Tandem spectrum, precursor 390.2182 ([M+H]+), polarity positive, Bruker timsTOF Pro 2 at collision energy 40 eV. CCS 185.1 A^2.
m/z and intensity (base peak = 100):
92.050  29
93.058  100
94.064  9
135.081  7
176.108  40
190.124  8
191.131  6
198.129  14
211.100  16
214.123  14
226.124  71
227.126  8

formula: C24H27N3O2
smiles: c1ccnc(COc2c(C)cc(CNC3CCOC3c3cccnc3)cc2C)c1
